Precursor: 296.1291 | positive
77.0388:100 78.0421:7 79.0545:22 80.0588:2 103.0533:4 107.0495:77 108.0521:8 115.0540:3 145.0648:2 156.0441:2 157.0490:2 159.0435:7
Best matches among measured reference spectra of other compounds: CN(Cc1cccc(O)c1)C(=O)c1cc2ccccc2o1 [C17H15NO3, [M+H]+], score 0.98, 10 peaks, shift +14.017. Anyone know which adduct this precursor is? [M+H]+. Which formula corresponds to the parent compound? C18H17NO3. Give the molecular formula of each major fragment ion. 107.0495 C7H7O+, 79.0545 C6H7+, 77.0388 C6H5+. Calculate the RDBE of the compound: 11. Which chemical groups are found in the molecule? amide; phenol; benzene ring; furan. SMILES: Cc1c(C(=O)N(C)Cc2cccc(O)c2)oc2ccccc12. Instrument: Bruker timsTOF Pro 2. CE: 60 eV. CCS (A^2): 169.7.
